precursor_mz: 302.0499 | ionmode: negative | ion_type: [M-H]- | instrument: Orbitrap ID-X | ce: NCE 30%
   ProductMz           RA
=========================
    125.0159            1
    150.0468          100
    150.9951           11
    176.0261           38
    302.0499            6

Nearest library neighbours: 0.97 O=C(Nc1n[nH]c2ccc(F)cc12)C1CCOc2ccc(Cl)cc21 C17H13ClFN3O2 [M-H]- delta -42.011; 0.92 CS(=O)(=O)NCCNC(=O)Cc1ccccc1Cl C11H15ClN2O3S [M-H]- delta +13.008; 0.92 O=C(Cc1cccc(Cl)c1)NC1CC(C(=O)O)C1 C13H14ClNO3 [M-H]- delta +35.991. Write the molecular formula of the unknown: C15H11ClFN3O. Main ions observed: 176.0261 C8H3FN3O-, 150.9951 C8H4ClO-, 150.0468 C7H5FN3-. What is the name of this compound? EDJ-MED-c8e7a002-13. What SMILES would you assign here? N(C(=O)Cc1cccc(Cl)c1)c1n[nH]c2cccc(F)c12.
